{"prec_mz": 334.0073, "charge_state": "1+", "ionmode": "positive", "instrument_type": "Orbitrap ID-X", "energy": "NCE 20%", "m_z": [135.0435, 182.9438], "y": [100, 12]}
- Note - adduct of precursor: [M+H]+
- What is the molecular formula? C15H12BrNO3
- Assign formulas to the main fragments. 182.9438 C7H4BrO+, 135.0435 C8H7O2+
- Key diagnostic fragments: 135.0435 = methylenedioxybenzyl or methoxybenzoyl
- rdbe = 10
- Candidate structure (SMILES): O=C(NCc1ccc2c(c1)OCO2)c1cccc(Br)c1
